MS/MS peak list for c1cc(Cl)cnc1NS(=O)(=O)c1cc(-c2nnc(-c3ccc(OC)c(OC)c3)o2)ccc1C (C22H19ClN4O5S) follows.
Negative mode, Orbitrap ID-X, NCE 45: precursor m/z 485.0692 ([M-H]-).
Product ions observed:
206.0715:100 306.0102:64 385.1300:44 242.0481:37 125.9983:34 315.0439:17 189.9601:17 370.1065:13 251.0816:11 220.0743:9 127.0062:9 485.0686:7 369.0975:7 91.0296:7 421.1065:7 341.1037:7
